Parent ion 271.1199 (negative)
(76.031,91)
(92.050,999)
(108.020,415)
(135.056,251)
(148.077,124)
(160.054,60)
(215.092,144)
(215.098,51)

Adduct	[M-H]-
Neutral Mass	272.1273
Candidate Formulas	C14H16N4O2 (-0.5 ppm), C9H17ClN8 (+2.6 ppm), C9H16F4N4O (+4.2 ppm), C8H21ClN4O4 (+7.5 ppm); 22 CHNOPSFCl formulas within 10 ppm
Formula	C14H16N4O2
Precursor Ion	C14H15N4O2-
Fragments	215.092 C11H11N4O-, 148.077 C9H10NO-, 135.056 C7H7N2O-, 108.020 C4H2N3O-, 92.050 C6H6N-
Groups	amide; benzene ring; pyrazole
Smiles	CCC(=O)Nc1cccc(C(=O)Nc2ccn(C)n2)c1
Instrument	Bruker timsTOF Pro 2
Collision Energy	40 eV
Ccs	172.2
